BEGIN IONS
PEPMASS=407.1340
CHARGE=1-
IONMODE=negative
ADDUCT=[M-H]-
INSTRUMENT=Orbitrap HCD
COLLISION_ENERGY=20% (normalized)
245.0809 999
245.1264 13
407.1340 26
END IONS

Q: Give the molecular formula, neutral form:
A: C20H24O9
Q: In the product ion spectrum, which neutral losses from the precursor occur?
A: C6H10O5 (an anhydrohexose) to 245.0809
Q: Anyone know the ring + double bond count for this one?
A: 9
Q: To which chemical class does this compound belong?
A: Organic oxygen compounds / Organooxygen compounds
Q: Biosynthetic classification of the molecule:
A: Polyketides; Naphthalenes
Q: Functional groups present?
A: ketone, phenol, alcohol, methoxy, glycoside, benzene ring
Q: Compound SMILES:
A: C1(O)C(O)C(CO)OC(Oc2cc(OC)cc3cc(C)c(C(C)=O)c(O)c23)C1O
Q: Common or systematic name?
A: Torachrysone 8-O-Glucoside
Q: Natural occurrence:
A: Rheum webbianum, Rheum australe, Rumex patientia and 6 more
